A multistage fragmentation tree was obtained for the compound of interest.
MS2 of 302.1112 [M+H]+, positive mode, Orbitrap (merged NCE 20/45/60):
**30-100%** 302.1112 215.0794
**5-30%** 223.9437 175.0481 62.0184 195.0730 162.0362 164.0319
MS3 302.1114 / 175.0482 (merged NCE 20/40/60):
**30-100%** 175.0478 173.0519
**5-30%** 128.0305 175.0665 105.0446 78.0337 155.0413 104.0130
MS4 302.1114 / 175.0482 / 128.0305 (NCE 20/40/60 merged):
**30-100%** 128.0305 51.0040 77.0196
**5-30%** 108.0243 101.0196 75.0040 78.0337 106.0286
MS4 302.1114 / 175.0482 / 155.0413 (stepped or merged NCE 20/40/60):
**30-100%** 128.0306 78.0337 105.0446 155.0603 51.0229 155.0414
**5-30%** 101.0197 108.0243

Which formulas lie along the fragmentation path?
C13H15F3N3O2+, minus C6H9NO2 gives C7H6F3N2+, minus CH2FN gives C6H4F2N+
C13H15F3N3O2+, minus C6H9NO2 gives C7H6F3N2+, minus FH gives C7H5F2N2+
{"formula": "C13H14F3N3O2", "smiles": "O=C1OCCN1C1CCN(c2cccc(C(F)(F)F)n2)C1"}
